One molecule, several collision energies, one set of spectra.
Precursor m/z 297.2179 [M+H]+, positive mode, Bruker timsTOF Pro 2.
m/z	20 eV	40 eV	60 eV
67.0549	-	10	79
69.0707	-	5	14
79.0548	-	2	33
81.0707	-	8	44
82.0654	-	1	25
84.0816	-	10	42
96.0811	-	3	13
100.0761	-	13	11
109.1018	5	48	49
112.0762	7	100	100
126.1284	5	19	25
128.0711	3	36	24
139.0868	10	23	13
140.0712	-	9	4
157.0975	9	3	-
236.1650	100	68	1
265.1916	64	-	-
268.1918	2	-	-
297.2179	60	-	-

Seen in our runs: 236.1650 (C14H22NO2+) tops the low-energy scan, 112.0762 (C6H10NO+) tops the high-energy scan.
FORMULA: C16H28N2O3
SMILES: COCCC1(CNC(=O)C2(C)CCC(=O)NC2)CCCC1
NAME: N-{[1-(2-methoxyethyl)cyclopentyl]methyl}-3-methyl-6-oxopiperidine-3-carboxamide
